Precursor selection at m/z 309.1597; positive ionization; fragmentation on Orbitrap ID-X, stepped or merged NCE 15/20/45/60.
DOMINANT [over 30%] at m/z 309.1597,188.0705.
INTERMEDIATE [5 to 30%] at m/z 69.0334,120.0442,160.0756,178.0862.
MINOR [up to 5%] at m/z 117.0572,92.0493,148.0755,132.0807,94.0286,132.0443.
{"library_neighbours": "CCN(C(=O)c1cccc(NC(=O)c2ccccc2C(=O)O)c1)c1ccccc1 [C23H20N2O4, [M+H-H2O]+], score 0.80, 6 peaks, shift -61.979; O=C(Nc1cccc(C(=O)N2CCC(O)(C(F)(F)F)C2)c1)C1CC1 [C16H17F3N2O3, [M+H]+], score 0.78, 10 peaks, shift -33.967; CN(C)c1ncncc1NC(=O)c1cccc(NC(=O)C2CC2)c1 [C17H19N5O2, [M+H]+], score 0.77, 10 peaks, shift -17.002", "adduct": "[M+H]+", "candidate_formulas": "C19H20N2O2 (-0.2 ppm), C11H21F5N2O2 (+0.3 ppm), C10H22FN6O2P (-0.5 ppm), C16H21FN2O3 (-3.9 ppm); 14 CHNOPSFCl formulas within 5 ppm", "formula": "C19H20N2O2", "fragments": "188.0705 C11H10NO2+; 160.0756 C10H10NO+; 120.0442 C7H6NO+; 117.0572 C8H7N+; 69.0334 C4H5O+", "groups": "amide; benzene ring", "smiles": "CCN(C(=O)c1cccc(NC(=O)C2CC2)c1)c1ccccc1"}
